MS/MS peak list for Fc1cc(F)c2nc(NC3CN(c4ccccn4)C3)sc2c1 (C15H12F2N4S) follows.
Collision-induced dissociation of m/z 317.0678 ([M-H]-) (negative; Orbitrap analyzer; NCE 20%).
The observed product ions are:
M/Z I(rel) Ion
317.0667 100 C15H11F2N4S-
211.0137 25 C9H5F2N2S-
184.9980 4 C7H3F2N2S-
184.0029 3 C8H4F2NS-
93.0451 3 C5H5N2-
